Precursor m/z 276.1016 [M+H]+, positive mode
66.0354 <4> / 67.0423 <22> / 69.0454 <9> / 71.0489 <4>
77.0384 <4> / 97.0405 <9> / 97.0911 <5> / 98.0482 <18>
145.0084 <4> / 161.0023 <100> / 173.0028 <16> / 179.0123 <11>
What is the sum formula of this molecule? C10H17N3O4S
Exercise: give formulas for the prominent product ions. 161.0023 C4H5N2O3S+; 98.0482 C4H6N2O+; 67.0423 C4H5N+
Interpret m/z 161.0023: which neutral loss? C6H13NO
Assigned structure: c1(S(=O)(=O)NCC2(CC)COC2)c(N)noc1C
MS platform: Bruker timsTOF Pro 2
Energy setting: 40 eV
Collision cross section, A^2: 155.6
